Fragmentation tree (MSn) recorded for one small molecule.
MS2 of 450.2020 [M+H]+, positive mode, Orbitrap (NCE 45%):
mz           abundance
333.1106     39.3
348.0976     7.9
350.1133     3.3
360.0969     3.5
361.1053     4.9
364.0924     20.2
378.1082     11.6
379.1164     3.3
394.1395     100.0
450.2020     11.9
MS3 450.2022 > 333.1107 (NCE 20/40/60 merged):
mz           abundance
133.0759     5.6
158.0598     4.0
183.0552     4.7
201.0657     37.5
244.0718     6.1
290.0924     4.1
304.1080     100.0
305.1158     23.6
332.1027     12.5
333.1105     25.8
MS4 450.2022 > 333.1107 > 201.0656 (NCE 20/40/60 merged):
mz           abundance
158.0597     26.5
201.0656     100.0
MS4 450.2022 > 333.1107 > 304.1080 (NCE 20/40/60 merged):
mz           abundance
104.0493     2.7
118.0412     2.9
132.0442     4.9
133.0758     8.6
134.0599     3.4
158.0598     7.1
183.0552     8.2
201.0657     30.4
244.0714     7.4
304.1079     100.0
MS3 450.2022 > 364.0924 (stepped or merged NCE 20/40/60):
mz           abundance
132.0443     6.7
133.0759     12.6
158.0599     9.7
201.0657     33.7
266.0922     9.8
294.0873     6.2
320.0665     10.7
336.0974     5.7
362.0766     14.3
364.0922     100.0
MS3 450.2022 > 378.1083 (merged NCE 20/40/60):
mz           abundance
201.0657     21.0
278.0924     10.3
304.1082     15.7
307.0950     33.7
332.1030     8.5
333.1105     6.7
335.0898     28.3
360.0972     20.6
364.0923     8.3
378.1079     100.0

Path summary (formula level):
C25H28N3O5+ -(C5H12)-> C20H16N3O5+
formula: C25H27N3O5
smiles: c1cccc2c(=O)c3c(=O)n(CCCC)c(-c4cc(OC)c(OC)c(OC)c4)nc3n(C)c12
